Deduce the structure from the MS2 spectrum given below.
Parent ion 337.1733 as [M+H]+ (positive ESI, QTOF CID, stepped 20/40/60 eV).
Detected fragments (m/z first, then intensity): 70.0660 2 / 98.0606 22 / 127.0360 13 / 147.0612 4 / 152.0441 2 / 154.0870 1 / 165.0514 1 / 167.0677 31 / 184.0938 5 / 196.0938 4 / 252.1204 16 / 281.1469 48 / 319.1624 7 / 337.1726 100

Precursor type [M+H]+; M(neutral) = 337.1733 - 1.0073 = 336.1660 Da.
Of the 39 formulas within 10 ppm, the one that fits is C18H22F2N2O2 (+3.2 ppm, RDBE 8).
Assign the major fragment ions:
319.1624 C18H21F2N2O+, loss of water (H2O)
281.1469 C15H19F2N2O+, loss of C3H4O
252.1204 C14H16F2NO+, loss of C4H7NO
196.0938 C11H12F2N+, loss of C7H11NO2
184.0938 C10H12F2N+, loss of C8H11NO2
167.0677 C10H9F2+, loss of C8H14N2O2
127.0360 C7H5F2+, loss of C11H18N2O2
98.0606 C5H8NO+, loss of C13H15F2NO
Matched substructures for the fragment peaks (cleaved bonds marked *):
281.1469 *N1CCC(C(=O)N2CCCC2c2ccc(F)c(F)c2)C1
184.0938 *N1CCCC1c1ccc(F)c(F)c1
167.0677 *CCCC(*)c1ccc(F)c(F)c1
127.0360 *C(*)c1ccc(F)c(F)c1
Best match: CCC(=O)N1CCC(C(=O)N2CCCC2c2ccc(F)c(F)c2)C1 [C18H22F2N2O2]
